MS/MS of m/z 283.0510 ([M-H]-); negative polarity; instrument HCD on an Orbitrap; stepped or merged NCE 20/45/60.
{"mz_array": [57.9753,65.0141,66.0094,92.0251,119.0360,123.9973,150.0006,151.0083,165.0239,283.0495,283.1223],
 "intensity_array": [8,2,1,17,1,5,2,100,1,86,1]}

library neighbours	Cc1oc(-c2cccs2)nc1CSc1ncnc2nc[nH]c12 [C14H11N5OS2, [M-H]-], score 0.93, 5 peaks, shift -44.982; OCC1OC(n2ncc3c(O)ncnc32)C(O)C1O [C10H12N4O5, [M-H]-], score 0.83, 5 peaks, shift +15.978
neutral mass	284.0579
formula	C10H12N4O4S
precursor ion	C10H11N4O4S-
class	Nucleosides, nucleotides, and analogues > Purine nucleosides
groups	alcohol, imidazole, pyrimidine
smiles	OCC1OC(n2cnc3c(=S)nc[nH]c32)C(O)C1O
